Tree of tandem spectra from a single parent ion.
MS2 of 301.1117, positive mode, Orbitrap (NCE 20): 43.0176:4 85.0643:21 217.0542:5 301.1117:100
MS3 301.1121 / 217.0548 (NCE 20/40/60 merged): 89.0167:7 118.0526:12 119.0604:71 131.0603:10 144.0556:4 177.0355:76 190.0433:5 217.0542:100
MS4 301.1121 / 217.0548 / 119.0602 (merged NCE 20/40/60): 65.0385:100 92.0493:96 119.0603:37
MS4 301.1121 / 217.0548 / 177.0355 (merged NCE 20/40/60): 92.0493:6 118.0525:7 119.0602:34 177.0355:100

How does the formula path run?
C15H17N4OS+, minus C5H8O gives C10H9N4S+, minus C2H2N gives C8H7N3S+
ADDUCT: [M+H]+
FORMULA: C15H16N4OS
SMILES: N#CCSc1nc(NCC2CCCO2)c2ccccc2n1
NAME: 2-[4-(oxolan-2-ylmethylamino)quinazolin-2-yl]sulfanylacetonitrile
